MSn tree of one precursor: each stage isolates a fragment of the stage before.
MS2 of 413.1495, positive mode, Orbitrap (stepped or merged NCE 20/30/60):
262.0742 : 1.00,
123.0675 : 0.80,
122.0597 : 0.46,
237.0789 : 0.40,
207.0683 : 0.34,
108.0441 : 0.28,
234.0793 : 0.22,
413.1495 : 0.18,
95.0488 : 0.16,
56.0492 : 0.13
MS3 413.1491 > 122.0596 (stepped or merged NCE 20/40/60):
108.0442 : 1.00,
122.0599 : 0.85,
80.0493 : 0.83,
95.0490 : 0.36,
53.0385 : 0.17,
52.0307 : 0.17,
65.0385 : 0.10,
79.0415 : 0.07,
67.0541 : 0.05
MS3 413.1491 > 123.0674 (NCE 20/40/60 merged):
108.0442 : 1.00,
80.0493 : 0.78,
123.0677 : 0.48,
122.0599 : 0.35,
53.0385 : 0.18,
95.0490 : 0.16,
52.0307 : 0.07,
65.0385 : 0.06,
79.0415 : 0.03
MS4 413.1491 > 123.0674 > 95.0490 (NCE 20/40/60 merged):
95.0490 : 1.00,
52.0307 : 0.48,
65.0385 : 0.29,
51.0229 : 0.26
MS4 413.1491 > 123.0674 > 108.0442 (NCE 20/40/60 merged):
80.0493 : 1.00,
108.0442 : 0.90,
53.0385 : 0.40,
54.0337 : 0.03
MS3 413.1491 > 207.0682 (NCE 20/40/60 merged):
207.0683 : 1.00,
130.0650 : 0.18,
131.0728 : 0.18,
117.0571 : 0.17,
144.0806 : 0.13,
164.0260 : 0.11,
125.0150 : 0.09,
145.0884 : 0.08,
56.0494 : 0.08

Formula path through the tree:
C20H22ClN6O2+ -(C9H10N4O2)-> C11H12ClN2+
{"adduct": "[M+H]+", "formula": "C20H21ClN6O2", "smiles": "n1(-c2ccc(OC)cc2)nnc(C(=O)N2CCN(c3cc(Cl)ccc3C)CC2)n1"}
